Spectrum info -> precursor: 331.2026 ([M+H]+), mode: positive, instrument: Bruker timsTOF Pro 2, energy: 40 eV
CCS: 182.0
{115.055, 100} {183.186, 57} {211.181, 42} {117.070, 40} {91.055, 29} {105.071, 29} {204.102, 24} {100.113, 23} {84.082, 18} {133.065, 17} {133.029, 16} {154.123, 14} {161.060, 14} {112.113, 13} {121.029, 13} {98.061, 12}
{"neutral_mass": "330.1943", "formula": "C19H26N2O3", "precursor_ion": "C19H27N2O3+", "smiles": "C(C(C)C)N1CCN(C(=O)c2ccccc2OC2CC2)C(C)C1=O"}
